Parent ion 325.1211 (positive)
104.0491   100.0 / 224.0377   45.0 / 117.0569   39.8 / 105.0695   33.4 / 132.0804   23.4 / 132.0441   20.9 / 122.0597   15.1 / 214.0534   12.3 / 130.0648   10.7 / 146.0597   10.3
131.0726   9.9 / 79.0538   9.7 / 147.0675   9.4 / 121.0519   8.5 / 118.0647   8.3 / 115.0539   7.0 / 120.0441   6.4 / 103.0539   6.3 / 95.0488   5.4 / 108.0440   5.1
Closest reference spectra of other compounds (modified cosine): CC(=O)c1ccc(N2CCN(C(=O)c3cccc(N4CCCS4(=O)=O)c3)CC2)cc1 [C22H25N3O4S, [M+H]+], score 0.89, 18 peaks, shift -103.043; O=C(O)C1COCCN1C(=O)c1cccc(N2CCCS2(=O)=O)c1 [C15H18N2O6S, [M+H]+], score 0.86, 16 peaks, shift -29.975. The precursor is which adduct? [M+H]+. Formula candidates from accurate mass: C15H20N2O4S (-1.7 ppm), C15H17F5O2 (-3.2 ppm), C15H23ClF2OS (+3.7 ppm); 28 CHNOPSFCl formulas within 5 ppm. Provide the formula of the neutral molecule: C15H20N2O4S. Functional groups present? amide, aniline nitrogen, sulfonamide, benzene ring, morpholine. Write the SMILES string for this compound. c1cc(C(=O)N2CCOC(C)C2)cc(N2CCCS2(=O)=O)c1. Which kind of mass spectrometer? Orbitrap ID-X. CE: NCE 60%.
